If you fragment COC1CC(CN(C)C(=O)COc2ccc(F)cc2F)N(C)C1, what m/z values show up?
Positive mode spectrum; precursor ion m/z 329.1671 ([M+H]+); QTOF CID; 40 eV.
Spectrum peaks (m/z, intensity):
strong (over 30%)	82.0658 [C5H8N+]	96.0816 [C6H10N+]	114.0921 [C6H12NO+]	128.1077 [C7H14NO+]
medium (5 to 30%)	81.0579 [C5H7N+]	94.0657 [C6H8N+]	143.0312 [C7H5F2O+]
weak (up to 5%)	80.0501
Ion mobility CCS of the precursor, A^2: 172.6
